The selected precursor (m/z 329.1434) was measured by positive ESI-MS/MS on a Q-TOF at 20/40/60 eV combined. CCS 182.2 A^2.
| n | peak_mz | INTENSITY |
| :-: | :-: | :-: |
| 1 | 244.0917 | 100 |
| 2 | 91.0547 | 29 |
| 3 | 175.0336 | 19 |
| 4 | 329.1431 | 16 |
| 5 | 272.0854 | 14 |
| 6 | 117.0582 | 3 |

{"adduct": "[M+H]+", "formula": "C17H20N4OS", "smiles": "c1(Cc2nnc(N3CCCC3C(=O)NC3CC3)s2)ccccc1"}
